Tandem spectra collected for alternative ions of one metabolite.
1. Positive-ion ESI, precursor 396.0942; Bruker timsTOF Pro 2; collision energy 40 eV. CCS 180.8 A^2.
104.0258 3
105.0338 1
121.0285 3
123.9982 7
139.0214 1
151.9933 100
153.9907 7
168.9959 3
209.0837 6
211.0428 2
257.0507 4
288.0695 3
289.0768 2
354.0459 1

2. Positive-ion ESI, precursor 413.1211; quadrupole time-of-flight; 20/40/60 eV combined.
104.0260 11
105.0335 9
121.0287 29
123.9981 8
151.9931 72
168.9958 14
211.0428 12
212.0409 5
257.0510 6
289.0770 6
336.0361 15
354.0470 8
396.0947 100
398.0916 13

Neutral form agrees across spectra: 395.0869 from 396.0942 as [M+H]+; 395.0873 from 413.1211 as [M+NH4]+.
Formula	C18H21NO5S2
Fragments	from the [M+NH4]+ precursor, 396.0947 C18H22NO5S2+, 336.0361 C15H14NO4S2+, 211.0428 C10H11O3S+, 168.9958 C7H5O3S+, 151.9931 C7H4O2S+
Smiles	c1(S(=O)(=O)C(C)C)ccc(C(=O)N(C)c2ccc(S(C)(=O)=O)cc2)cc1
Name	N-(4-methanesulfonylphenyl)-N-methyl-4-(propane-2-sulfonyl)benzamide
